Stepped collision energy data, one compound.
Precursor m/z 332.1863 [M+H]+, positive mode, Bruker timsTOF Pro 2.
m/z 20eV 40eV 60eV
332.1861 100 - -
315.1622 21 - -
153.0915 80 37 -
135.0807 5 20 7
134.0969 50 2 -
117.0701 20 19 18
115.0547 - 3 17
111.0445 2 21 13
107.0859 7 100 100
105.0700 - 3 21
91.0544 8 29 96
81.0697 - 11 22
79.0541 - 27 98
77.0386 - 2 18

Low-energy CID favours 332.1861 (C19H26NO4+), whereas high-energy CID favours 107.0859 (C8H11+).
{"fragments": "315.1622 C19H23O4+; 153.0915 C9H13O2+; 135.0807 C9H11O+; 134.0969 C9H12N+; 117.0701 C9H9+; 115.0547 C9H7+; 111.0445 C6H7O2+; 107.0859 C8H11+", "formula": "C19H25NO4", "smiles": "O=C(O)C12CCC(C(=O)NC(CO)Cc3ccccc3)(CC1)CC2", "name": "4-[(1-hydroxy-3-phenylpropan-2-yl)carbamoyl]bicyclo[2.2.2]octane-1-carboxylic acid"}
